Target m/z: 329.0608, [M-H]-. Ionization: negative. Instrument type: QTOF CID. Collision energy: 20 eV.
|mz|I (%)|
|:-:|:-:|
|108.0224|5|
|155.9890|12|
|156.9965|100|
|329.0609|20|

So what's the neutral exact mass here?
330.0674
Which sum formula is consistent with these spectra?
C16H14N2O4S
Write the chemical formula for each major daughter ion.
156.9965 C6H5O3S-, 155.9890 C6H4O3S-
Translate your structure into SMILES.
O=S(=O)(Cc1nnc(Cc2ccccc2)o1)c1ccc(O)cc1
